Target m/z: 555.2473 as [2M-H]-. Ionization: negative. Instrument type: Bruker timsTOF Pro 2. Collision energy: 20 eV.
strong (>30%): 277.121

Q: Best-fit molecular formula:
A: C14H18N2O4
